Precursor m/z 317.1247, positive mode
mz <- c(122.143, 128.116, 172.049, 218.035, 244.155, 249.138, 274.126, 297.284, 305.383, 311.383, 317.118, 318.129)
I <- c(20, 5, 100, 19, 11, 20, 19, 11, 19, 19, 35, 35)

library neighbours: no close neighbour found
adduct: [M+H]+
neutral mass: 316.1172
formula: C15H16N4O4
smiles: O=C(O)CC1CN(C(=O)c2ccc(-n3cncn3)cc2)CCO1
name: 2-{4-[4-(1H-1,2,4-triazol-1-yl)benzoyl]morpholin-2-yl}acetic acid
instrument: Bruker timsTOF Pro 2
collision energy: 20/40/60 eV combined
ccs: 207.4
